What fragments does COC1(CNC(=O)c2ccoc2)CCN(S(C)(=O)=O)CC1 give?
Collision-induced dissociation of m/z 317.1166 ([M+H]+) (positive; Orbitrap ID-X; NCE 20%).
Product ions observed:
285.0903 1.00, 190.0861 0.03, 178.0861 0.23, 174.0582 0.63, 112.0391 0.03, 95.0126 0.23
